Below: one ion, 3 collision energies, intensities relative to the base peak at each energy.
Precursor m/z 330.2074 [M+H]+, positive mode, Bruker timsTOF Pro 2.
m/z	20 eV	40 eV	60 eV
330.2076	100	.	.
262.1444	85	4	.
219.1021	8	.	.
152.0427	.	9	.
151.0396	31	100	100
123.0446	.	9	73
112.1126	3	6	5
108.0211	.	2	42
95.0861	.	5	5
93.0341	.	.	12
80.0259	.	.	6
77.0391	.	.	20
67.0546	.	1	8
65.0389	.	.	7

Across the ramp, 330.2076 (C20H28NO3+) is the base peak at the low end and 151.0396 (C8H7O3+) at the high end.
Question: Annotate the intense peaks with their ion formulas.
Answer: 262.1444 C15H20NO3+; 151.0396 C8H7O3+; 123.0446 C7H7O2+; 93.0341 C6H5O+; 77.0391 C6H5+
Question: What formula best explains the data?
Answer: C20H27NO3
Question: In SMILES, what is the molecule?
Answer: COc1cc(C(=O)N2CCCC2C2CC2)ccc1OC1CCCC1
